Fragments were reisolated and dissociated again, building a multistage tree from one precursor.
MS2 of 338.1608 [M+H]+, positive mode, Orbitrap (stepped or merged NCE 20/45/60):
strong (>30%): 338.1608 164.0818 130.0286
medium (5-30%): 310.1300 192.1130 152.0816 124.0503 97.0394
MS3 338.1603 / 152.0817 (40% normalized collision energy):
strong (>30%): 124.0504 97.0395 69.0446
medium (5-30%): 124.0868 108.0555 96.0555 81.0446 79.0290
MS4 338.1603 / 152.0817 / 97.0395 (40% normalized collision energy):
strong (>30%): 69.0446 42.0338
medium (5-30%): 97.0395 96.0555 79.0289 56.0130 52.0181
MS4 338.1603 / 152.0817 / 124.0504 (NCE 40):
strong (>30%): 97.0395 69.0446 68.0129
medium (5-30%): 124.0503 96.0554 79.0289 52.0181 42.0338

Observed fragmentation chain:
C18H20N5O2+, minus C11H10N2O gives C7H10N3O+, minus C3H5N gives C4H5N2O+
C18H20N5O2+, minus C11H10N2O gives C7H10N3O+, minus C2H4 gives C5H6N3O+
Q: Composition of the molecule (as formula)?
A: C18H19N5O2
Q: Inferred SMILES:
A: CCOc1nccnc1N1CCC(NC(=O)c2ccc(C#N)cc2)C1
Q: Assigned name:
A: 4-CYANO-N-[1-(3-ETHOXYPYRAZIN-2-YL)PYRROLIDIN-3-YL]BENZAMIDE
